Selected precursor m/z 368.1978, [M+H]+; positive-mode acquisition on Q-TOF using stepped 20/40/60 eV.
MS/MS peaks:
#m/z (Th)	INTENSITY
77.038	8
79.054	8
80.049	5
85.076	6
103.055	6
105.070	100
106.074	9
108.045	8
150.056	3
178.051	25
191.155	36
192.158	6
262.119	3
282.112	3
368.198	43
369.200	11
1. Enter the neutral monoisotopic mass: 367.1896
2. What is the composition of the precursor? C21H26N3O3+
3. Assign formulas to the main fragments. 191.155 C12H19N2+, 178.051 C9H8NO3+, 108.045 C6H6NO+, 105.070 C8H9+, 79.054 C6H7+
4. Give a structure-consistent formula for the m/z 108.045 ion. C6H6NO+
5. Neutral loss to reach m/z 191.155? C9H7NO3
6. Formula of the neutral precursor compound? C21H25N3O3
7. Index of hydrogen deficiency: 11
8. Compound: N-(4-hydroxy-3-{4-[(3-methylphenyl)methyl]piperazine-1-carbonyl}phenyl)acetamide
9. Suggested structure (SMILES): CC(=O)Nc1ccc(O)c(C(=O)N2CCN(Cc3cccc(C)c3)CC2)c1
